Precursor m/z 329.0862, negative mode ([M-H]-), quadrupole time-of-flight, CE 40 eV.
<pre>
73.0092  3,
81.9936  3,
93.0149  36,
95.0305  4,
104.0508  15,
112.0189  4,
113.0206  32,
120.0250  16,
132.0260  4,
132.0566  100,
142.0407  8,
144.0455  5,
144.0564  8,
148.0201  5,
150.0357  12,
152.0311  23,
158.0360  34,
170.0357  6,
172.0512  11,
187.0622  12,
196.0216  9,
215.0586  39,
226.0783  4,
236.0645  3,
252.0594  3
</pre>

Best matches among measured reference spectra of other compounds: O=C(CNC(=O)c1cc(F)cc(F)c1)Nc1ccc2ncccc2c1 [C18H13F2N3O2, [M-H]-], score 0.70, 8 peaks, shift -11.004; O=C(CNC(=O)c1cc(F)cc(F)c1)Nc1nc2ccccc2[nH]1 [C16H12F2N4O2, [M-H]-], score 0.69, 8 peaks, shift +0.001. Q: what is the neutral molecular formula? C16H12F2N4O2. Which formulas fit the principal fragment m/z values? 215.0586 C10H7N4O2-, 132.0566 C7H6N3-, 93.0149 C6H2F-. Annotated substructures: amide, benzene ring, pyrazole, aryl fluoride. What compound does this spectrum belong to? 2-[(2,4-difluorophenyl)formamido]-N-(2H-indazol-6-yl)acetamide. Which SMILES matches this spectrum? O=C(CNC(=O)c1ccc(F)cc1F)Nc1ccc2c[nH]nc2c1.
